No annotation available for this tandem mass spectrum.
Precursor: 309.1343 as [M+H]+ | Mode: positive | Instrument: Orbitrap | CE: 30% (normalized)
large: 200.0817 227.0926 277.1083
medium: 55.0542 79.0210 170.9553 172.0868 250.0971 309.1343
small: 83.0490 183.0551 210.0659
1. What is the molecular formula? C17H16N4O2
2. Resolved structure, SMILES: COCC#CCn1cnc2c(cnn2-c2ccc(C)cc2)c1=O
